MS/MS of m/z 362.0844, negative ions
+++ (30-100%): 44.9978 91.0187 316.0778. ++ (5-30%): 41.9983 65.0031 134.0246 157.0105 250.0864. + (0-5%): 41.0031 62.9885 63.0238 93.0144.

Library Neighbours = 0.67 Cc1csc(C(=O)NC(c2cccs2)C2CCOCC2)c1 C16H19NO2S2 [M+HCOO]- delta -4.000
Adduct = [M+HCOO]-
Neutral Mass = 317.0863
Formula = C17H13F2NO3
Diagnostic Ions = 41.9983 = cyanate
Smiles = O=C(NC1Cc2ccccc2C1)c1ccc2c(c1)OC(F)(F)O2
Instrument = Orbitrap ID-X, MSn scans merged into one pseudo-MS2
Collision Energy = merged NCE 15/20/40/60
